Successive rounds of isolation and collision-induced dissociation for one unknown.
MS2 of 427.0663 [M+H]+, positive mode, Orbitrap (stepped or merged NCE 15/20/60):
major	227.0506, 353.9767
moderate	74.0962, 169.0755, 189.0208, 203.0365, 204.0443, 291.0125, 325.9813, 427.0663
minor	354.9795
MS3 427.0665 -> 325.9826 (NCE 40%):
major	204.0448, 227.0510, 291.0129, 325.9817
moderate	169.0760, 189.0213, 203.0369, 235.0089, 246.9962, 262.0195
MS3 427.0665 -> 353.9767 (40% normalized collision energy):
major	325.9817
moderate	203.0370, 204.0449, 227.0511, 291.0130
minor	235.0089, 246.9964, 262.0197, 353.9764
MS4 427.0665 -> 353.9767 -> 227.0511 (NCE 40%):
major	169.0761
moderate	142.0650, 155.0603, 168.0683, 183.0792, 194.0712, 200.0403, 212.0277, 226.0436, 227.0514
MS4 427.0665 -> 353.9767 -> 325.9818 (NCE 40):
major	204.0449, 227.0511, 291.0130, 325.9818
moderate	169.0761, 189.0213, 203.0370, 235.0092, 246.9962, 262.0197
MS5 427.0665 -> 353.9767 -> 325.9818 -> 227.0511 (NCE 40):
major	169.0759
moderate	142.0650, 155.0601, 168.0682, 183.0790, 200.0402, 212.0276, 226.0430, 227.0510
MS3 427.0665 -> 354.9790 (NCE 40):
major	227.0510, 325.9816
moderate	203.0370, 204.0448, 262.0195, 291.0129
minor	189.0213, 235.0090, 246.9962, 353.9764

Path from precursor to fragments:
C17H20ClN4O3S2+ -(C5H11NO)-> C12H9ClN3O2S2+
C17H20ClN4O3S2+ -(C4H11N)-> C13H9ClN3O3S2+ -(CClO3S)-> C12H9N3S+
C17H20ClN4O3S2+ -(C4H11N)-> C13H9ClN3O3S2+ -(CO)-> C12H9ClN3O2S2+ -(ClO2S)-> C12H9N3S+
Question: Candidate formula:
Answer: C17H19ClN4O3S2
Question: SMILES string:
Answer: CCN(CC)C(=O)CSc1ncc2c(n1)-c1cc(Cl)ccc1N(C)S2(=O)=O
